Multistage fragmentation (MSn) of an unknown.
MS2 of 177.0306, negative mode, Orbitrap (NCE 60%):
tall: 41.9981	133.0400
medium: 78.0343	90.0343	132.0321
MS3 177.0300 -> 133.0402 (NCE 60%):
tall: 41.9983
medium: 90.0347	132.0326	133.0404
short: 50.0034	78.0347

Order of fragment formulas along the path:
C8H5N2O3- -(CO2)-> C7H5N2O-
In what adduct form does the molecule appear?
[M-H]-
Molecular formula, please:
C8H6N2O3
Connectivity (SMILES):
O=C(O)c1cccc2[nH]c(=O)[nH]c12
